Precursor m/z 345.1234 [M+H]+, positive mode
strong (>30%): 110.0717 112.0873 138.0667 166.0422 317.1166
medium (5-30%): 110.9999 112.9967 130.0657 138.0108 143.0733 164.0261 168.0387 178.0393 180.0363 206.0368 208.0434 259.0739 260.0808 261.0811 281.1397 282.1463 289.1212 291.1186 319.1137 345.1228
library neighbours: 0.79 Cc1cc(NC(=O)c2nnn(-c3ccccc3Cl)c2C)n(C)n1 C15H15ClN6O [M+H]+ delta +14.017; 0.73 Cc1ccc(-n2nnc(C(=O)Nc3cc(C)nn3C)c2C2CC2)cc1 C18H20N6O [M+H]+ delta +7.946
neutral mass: 344.1152
formula: C16H17ClN6O
smiles: c1(C)cc(NC(=O)c2nnn(-c3cccc(Cl)c3)c2CC)n(C)n1
name: 1-(3-chlorophenyl)-N-(1,3-dimethyl-1H-pyrazol-5-yl)-5-ethyl-1H-1,2,3-triazole-4-carboxamide
instrument: Bruker timsTOF Pro 2
collision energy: 20/40/60 eV combined
ccs: 189.2
